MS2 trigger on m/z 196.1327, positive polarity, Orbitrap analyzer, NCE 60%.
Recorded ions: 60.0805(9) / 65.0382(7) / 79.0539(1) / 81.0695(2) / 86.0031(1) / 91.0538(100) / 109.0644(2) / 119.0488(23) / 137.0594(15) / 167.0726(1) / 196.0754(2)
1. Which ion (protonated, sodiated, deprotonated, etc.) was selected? [M]+
2. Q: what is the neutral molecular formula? C11H18NO2+
3. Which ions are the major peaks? 137.0594 C8H9O2+; 119.0488 C8H7O+; 91.0538 C7H7+; 65.0382 C5H5+; 60.0805 C3H10N+
4. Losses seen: C3H9N (trimethylamine) to 137.0594
5. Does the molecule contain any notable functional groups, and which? phenol; quaternary ammonium; benzene ring
6. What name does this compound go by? Coryneine
7. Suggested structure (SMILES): C[N+](C)(C)CCc1ccc(O)c(O)c1
